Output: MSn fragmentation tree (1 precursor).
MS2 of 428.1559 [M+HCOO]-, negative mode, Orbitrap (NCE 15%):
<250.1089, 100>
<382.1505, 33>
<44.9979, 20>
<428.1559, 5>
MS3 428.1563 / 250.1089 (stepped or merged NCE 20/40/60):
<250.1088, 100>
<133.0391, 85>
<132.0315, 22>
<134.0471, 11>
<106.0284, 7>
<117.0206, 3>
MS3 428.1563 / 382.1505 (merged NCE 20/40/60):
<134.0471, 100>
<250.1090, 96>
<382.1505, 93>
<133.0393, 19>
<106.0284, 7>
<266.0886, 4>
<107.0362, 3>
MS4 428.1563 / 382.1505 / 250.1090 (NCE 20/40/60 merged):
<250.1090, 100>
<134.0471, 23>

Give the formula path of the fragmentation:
C20H22N5O6-, minus CH2O2 gives C19H20N5O4-
Molecular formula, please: C19H21N5O4
Can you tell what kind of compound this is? Nucleosides, nucleotides, and analogues / Purine nucleosides
Deduced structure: OCC1OC(n2cnc3c(NC4CCc5ccccc54)ncnc32)C(O)C1O
